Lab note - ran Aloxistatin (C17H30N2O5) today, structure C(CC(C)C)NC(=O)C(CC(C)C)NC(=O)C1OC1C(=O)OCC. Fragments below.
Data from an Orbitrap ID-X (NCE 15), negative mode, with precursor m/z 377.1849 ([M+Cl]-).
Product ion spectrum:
strong (>30%): 377.1835 341.2065 [C17H29N2O5-] 295.1651 [C15H23N2O4-]
medium (5-30%): 239.1755 [C13H23N2O2-] 331.1415
